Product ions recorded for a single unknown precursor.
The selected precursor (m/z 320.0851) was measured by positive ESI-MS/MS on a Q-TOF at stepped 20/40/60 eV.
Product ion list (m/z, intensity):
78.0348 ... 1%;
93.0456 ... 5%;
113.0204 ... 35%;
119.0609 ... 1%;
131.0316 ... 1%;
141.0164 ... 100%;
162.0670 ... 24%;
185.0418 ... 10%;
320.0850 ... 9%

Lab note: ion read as [M+H]+, so M = 320.0851 - 1.0073 = 319.0778 Da.
Elemental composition C15H11F2N3O3 (+3.1 ppm, RDBE 11), picked from 67 formulas within 10 ppm.
The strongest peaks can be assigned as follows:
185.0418 C9H7F2O2+, loss of C6H5N3O
141.0164 C7H3F2O+, loss of C8H9N3O2
113.0204 C6H3F2+, loss of C9H9N3O3
Pieces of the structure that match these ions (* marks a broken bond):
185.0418 *CCOC(=O)c1ccc(F)c(F)c1
141.0164 *C(=O)c1ccc(F)c(F)c1
113.0204 *c1ccc(F)c(F)c1
Conclusion: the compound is O=C(OCCn1nc2ccccn2c1=O)c1ccc(F)c(F)c1, formula C15H11F2N3O3.
